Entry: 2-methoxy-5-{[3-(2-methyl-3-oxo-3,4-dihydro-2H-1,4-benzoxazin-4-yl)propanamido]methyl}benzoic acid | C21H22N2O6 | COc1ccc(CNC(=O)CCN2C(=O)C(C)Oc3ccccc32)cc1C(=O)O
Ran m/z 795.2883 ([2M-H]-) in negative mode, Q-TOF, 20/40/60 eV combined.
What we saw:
major (> 30 %): [397.1401	162.0559	353.1505]
moderate (5–30 %): [325.1551]
minor (≤ 5 %): [178.0873	795.2849	134.0616]
